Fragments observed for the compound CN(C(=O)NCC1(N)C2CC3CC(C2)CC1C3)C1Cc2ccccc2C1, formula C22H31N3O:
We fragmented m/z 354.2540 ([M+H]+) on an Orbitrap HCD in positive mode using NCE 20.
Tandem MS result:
106.065 (20), 135.080 (14), 140.106 (15), 148.112 (100, C10H14N+), 166.122 (33), 174.091 (13, C11H12NO+), 189.102 (34, C11H13N2O+), 207.149 (21, C12H19N2O+), 337.227 (100, C22H29N2O+), 354.254 (67, C22H32N3O+)
